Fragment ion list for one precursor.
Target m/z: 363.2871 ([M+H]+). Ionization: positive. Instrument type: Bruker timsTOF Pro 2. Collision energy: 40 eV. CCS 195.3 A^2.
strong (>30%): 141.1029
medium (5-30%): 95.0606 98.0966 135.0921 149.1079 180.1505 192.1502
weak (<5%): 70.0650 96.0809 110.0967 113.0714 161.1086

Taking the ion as [M+H]+, the neutral mass is 363.2871 - 1.0073 = 362.2798 Da.
Formula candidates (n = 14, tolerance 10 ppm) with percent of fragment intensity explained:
C19H34N6O +1.1 ppm, 100%
C16H35FN6O2 -2.0 ppm, 68%
C17H39N4O2P -3.4 ppm, 67%
C19H39FN2OS +8.6 ppm, 79%
With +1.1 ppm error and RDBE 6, C19H34N6O fits the fragments better than the alternatives.
Fragment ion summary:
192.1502 C11H18N3+, loss of C8H17N3O
180.1505 C10H18N3+, loss of C9H17N3O
149.1079 C9H13N2+, loss of C10H22N4O
141.1029 C7H13N2O+, loss of C12H22N4
135.0921 C8H11N2+, loss of C11H24N4O
110.0967 C7H12N+, loss of C12H23N5O
98.0966 C6H12N+, loss of C13H23N5O
96.0809 C6H10N+, loss of C13H25N5O
95.0606 C5H7N2+, loss of C14H28N4O
These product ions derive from c1nn(C)cc1C1C(CN(C)C(=O)NC2CCN(C)CC2)CCCN1C, molecular formula C19H34N6O.
The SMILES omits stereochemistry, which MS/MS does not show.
